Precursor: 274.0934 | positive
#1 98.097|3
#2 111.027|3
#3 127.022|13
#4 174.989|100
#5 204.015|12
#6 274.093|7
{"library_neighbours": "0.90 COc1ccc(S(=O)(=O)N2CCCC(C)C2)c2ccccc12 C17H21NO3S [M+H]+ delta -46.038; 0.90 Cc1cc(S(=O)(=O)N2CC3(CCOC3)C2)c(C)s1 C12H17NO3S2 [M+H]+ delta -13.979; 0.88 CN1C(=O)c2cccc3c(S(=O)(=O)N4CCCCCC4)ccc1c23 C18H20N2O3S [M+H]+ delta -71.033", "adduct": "[M+H-H2O]+", "formula": "C12H21NO3S2", "fragments": "204.015 C7H10NO2S2+; 174.989 C6H7O2S2+; 111.027 C6H7S+; 98.097 C6H12N+", "smiles": "CCC(C)C(O)CNS(=O)(=O)c1cc(C)c(C)s1", "instrument": "Bruker timsTOF Pro 2", "collision_energy": "20 eV", "ccs": "159.0"}
